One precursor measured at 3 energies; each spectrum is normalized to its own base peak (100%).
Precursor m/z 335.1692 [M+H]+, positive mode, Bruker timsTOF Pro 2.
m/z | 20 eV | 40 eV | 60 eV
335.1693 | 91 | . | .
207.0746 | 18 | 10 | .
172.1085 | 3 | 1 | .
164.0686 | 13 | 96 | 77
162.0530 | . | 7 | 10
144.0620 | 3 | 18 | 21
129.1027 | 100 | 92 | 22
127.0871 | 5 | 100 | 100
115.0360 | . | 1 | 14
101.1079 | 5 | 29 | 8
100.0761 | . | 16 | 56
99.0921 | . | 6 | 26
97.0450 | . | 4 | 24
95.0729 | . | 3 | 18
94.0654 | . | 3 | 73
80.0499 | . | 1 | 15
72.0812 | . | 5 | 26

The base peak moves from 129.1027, C6H13N2O+, at the lowest energy to 127.0871, C6H11N2O+, at the highest.
1. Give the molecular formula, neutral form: C14H21F3N4O2
2. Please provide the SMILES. CCN1CCN(C(=O)NCC23CNCC2(C(F)(F)F)C3)CC1=O
